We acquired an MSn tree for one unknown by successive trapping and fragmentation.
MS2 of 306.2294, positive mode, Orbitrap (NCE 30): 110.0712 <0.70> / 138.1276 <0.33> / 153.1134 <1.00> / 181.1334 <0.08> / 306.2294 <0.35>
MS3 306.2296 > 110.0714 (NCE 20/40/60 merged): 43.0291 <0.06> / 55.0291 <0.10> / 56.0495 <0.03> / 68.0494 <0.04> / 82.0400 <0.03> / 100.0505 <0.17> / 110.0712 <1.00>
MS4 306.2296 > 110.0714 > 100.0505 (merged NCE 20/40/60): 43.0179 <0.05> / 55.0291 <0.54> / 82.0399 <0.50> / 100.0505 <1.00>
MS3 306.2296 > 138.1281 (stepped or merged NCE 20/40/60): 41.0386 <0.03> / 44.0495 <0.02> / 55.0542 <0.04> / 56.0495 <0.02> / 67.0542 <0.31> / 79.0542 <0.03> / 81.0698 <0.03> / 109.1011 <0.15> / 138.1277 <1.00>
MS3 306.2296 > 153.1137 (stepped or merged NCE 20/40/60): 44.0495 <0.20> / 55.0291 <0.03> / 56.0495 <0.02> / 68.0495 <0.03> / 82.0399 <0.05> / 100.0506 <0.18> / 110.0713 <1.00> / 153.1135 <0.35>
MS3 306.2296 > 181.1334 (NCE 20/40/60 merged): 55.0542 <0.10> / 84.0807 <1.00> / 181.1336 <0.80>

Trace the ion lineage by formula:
C16H28N5O+ -(C11H20N2O)-> C5H8N3+
C16H28N5O+ -(C7H12N4O)-> C9H16N+
C16H28N5O+ -(C9H15NO)-> C7H13N4+
C16H28N5O+ -(C6H11N3)-> C10H17N2O+
Q: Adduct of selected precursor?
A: [M+H]+
Q: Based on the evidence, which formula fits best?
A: C16H27N5O
Q: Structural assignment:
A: CN(Cc1nnc2n1CCC2)C(=O)NC1CCCCCCC1
